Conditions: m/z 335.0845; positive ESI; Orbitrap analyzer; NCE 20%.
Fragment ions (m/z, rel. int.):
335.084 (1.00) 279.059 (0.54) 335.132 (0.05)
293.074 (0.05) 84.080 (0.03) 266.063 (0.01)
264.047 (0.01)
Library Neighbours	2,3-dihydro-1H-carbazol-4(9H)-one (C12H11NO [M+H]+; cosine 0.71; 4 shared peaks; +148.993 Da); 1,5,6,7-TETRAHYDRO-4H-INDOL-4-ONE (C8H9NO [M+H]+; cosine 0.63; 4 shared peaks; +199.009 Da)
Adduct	[M+H]+
Formula	C19H14N2O2S
Precursor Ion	C19H15N2O2S+
Fragments	293.074 C17H13N2OS+, 279.059 C16H11N2OS+
Rdbe	14
Smiles	CC(=O)COc1nc(-c2ccccc2)cc(-c2cccs2)c1C#N
